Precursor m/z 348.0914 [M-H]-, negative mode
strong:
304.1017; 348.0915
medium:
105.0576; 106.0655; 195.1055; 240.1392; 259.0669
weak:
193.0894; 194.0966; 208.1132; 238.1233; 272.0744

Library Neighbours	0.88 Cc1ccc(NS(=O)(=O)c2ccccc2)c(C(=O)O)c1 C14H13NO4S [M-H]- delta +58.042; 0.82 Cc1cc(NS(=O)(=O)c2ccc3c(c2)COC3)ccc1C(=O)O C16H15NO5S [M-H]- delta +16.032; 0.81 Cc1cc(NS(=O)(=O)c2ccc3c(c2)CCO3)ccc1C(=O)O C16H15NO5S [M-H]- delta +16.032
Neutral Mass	349.0984
Formula	C17H19NO5S
Precursor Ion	C17H18NO5S-
Rdbe	9
Smiles	COCCc1ccc(S(=O)(=O)Nc2cccc(C)c2C(=O)O)cc1
Instrument	Bruker timsTOF Pro 2
Collision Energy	20/40/60 eV combined
Ccs	191.1
